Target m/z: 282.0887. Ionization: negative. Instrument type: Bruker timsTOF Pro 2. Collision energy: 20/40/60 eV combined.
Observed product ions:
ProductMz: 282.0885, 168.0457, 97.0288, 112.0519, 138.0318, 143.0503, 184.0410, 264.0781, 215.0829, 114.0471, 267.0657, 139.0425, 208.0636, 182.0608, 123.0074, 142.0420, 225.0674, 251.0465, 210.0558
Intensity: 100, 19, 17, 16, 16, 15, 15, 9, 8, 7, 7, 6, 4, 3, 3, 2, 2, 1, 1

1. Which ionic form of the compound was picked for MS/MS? [M-H]-
2. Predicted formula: C15H13N3O3
3. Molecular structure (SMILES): CNC(=O)Cc1noc(-c2cc3ccccc3cc2O)n1
4. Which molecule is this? 2-[5-(3-hydroxynaphthalen-2-yl)-1,2,4-oxadiazol-3-yl]-N-methylacetamide
